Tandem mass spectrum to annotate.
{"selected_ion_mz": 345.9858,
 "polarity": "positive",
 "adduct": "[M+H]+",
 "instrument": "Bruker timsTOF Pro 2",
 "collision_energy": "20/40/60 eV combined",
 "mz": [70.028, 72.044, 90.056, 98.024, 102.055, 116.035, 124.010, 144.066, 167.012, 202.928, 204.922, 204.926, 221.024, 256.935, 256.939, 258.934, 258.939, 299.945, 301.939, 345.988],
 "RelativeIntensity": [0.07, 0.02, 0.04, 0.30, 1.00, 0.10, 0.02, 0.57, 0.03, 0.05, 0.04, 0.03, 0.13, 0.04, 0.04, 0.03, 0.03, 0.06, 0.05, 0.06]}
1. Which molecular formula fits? C11H12BrN3O3S
2. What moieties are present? carbamate, thiophene, aryl bromide
3. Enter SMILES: CCOC(=O)NCCc1nc(-c2cc(Br)cs2)no1
